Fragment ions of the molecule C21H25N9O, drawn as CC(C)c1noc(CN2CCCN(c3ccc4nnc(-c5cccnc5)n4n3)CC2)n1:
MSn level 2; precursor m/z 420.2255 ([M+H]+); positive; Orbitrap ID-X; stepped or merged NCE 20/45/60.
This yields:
[
420.2253 | 100
265.1196 | 83
308.1619 | 30
133.0757 | 29
239.1039 | 7
270.0914 | 6
80.0492 | 6
105.0444 | 5
]
